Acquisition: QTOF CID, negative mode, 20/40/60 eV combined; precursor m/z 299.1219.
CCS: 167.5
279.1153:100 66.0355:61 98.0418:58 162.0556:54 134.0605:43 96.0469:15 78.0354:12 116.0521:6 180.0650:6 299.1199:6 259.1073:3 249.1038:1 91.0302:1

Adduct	[M-H]-
Formula	C14H18F2N2O3
Smiles	COc1cccc(CNC(=O)N2CC(F)(F)CC2CO)c1
